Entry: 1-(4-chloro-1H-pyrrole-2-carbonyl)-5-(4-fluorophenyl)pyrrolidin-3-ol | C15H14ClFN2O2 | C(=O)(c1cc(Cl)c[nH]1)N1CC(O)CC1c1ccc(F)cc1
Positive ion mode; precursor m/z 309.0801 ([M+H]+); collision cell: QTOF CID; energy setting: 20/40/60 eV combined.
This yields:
127.990 999
164.087 902
147.061 628
309.080 359
146.053 297
127.054 270
86.061 262
99.995 257
149.042 223
150.045 173
116.062 121
187.027 120
117.066 71
213.043 64
115.055 59
109.045 41
135.061 37
145.045 35
72.984 32
